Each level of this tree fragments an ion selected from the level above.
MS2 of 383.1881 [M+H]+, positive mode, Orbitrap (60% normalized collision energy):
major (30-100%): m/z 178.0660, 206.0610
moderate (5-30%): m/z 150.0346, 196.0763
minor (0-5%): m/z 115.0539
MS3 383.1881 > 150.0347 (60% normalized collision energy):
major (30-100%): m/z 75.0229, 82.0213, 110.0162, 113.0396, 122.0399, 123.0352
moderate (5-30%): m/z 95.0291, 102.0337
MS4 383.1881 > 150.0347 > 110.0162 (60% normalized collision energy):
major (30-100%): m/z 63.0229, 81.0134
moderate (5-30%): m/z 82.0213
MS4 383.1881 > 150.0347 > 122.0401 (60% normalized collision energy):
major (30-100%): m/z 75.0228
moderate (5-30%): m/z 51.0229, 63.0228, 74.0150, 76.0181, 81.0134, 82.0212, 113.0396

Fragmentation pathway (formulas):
C21H24FN4O2+ -(C13H19N3O)-> C8H5FNO+ -(C2H2N)-> C6H3FO+
C21H24FN4O2+ -(C13H19N3O)-> C8H5FNO+ -(CO)-> C7H5FN+
FORMULA	C21H23FN4O2
SMILES	Cc1ccncc1N1CCN(C(=O)c2cc(N3CCCC3=O)ccc2F)CC1
